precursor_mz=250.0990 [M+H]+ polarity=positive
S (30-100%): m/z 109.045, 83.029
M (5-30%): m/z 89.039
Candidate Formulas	C14H16ClNO (-1.3 ppm), C12H12FN3O2 (+1.5 ppm), C10H17FNO3P (-5.2 ppm), C7H12F5N3O (+6.7 ppm); 14 CHNOPSFCl formulas within 10 ppm
Formula	C12H12FN3O2
Smiles	CCc1c(C(=O)O)nnn1Cc1ccc(F)cc1
Instrument	Bruker timsTOF Pro 2
Collision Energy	60 eV
Ccs	153.6
